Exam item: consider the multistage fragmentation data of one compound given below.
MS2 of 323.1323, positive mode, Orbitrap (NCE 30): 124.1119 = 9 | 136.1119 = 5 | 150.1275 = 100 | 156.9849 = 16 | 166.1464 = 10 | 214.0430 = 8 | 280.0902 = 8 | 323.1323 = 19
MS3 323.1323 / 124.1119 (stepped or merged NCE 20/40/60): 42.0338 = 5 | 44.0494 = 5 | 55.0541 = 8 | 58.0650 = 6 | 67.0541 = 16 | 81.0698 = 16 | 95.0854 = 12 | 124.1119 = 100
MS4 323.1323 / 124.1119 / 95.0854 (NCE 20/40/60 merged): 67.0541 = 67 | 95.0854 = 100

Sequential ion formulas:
C17H21ClFN2O+, minus C9H7ClFNO gives C8H14N+, minus CH3N gives C7H11+
adduct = [M+H]+
formula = C17H20ClFN2O
smiles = C1C(N2CC3CCCC3C2)CN1C(=O)c1ccc(F)cc1Cl
